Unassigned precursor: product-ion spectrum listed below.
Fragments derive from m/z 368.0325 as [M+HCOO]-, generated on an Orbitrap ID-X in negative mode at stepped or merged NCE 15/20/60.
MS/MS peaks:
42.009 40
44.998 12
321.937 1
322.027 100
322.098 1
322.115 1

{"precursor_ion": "C14H12Cl2N5O3-", "formula": "C13H11Cl2N5O", "rdbe": "10", "smiles": "Cn1nnnc1NCc1ccc(-c2ccc(Cl)cc2Cl)o1"}
